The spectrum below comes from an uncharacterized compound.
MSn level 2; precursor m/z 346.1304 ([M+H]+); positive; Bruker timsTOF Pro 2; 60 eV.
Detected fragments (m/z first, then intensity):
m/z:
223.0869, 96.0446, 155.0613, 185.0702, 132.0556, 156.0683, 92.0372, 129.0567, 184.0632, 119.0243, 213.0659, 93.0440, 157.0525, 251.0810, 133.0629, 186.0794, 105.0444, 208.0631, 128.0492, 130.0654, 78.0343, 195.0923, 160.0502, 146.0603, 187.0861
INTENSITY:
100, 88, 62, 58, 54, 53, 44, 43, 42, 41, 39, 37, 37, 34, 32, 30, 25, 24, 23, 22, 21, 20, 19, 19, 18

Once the [M+H]+ adduct is accounted for, M = 346.1304 - 1.0073 = 345.1231 Da.
The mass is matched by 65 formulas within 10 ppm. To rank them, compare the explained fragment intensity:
C11H17ClFN9O +0.8 ppm, 100%
C19H15N5O2 +1.6 ppm, 100%
C16H16FN5O3 -1.7 ppm, 100%
C17H20N3O3P -3.2 ppm, 100%
Equal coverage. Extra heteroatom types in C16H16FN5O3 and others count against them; C19H15N5O2 stands (+1.6 ppm, RDBE 15).
Key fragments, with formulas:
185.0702 C11H9N2O+, loss of C8H7N3O
156.0683 C10H8N2+, loss of C9H8N3O2
155.0613 C10H7N2+, loss of C9H9N3O2
132.0556 C7H6N3+, loss of C12H10N2O2
96.0446 C5H6NO+, loss of C14H10N4O
Fragment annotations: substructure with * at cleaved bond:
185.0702 *Nc1cccc(Oc2ccncc2)c1
132.0556 *c1ccc2nnc(C)n2c1
96.0446 *Oc1ccncc1
Compound: Cc1nnc2ccc(C(=O)Nc3cccc(Oc4ccncc4)c3)cn12; Formula: C19H15N5O2
